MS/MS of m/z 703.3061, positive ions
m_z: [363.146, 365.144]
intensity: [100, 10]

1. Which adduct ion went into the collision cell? [2M+Na]+
2. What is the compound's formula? C15H24N4O3S
3. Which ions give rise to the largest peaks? 363.146 C15H24N4NaO3S+
4. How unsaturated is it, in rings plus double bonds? 6
5. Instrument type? Bruker timsTOF Pro 2
6. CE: 40 eV
7. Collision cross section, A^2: 255.9
